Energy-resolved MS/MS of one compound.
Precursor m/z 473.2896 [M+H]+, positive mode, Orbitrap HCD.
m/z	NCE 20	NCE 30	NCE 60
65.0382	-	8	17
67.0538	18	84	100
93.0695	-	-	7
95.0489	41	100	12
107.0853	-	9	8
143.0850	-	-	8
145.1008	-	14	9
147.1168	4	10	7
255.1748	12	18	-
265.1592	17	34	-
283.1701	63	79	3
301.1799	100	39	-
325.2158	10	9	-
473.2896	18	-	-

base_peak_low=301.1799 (C19H25O3+); base_peak_high=67.0538 (C5H7+)
{"formula": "C28H40O6", "class": "Steroids and steroid derivatives", "np_class": "Terpenoids > Steroids", "smiles": "CC1=C(CO)C(=O)OC(C(C)C2CCC3C4CC5OC56C(O)CCC(=O)C6(C)C4CCC23C)C1", "name": "Dihydrowithaferin A"}
